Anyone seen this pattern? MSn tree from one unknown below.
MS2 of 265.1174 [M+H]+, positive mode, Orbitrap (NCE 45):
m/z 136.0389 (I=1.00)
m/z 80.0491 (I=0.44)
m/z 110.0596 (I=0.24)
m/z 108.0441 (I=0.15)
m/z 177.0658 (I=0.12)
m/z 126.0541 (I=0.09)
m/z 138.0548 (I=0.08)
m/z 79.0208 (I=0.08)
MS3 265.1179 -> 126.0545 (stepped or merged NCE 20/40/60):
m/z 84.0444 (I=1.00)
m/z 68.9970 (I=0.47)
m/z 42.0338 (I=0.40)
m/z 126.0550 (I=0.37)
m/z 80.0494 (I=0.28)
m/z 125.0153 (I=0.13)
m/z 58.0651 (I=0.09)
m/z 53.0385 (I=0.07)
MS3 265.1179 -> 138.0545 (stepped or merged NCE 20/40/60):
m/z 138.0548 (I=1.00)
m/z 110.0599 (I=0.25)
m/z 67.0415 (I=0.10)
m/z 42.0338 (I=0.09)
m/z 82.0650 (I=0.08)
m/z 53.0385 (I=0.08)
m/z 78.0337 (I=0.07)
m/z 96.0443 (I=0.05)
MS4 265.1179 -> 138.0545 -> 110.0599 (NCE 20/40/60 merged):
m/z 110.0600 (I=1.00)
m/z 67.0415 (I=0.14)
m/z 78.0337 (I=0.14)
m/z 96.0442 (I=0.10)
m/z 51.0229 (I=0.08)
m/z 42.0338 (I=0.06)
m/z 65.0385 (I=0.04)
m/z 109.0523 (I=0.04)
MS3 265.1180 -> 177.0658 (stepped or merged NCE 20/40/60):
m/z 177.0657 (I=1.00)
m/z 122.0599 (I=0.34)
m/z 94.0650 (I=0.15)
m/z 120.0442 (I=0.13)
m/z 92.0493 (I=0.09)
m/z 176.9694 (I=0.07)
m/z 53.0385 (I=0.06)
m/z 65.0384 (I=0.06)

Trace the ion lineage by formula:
C13H17N2O4+ -(C7H9NO2)-> C6H8NO2+
C13H17N2O4+ -(C6H9NO2)-> C7H8NO2+ -(CO)-> C6H8NO+
C13H17N2O4+ -(C4H8O2)-> C9H9N2O2+
1. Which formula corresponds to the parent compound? C13H16N2O4
2. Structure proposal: Cn1ccc(C(=O)N2CCC(C(=O)O)CC2)cc1=O
